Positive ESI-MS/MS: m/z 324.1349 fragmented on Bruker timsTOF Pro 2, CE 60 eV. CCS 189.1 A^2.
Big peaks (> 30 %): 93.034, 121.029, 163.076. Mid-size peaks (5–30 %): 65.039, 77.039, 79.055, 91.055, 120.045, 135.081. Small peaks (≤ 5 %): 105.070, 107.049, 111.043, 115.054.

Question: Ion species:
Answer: [M+H]+
Question: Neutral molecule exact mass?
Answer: 323.1270
Question: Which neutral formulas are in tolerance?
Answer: C11H23ClN5O2P (-0.5 ppm), C18H17N3O3 (+2.0 ppm), C13H23F2N3S2 (-7.8 ppm), C12H22ClN3O5 (+8.7 ppm); 42 CHNOPSFCl formulas within 10 ppm
Question: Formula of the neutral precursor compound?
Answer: C18H17N3O3
Question: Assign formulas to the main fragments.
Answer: 163.076 C10H11O2+; 135.081 C9H11O+; 121.029 C7H5O2+; 93.034 C6H5O+; 65.039 C5H5+
Question: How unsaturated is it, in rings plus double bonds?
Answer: 12
Question: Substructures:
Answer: amide; benzene ring
Question: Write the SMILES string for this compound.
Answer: CCCOc1cccc(C(=O)Nc2ccc(-c3nnco3)cc2)c1
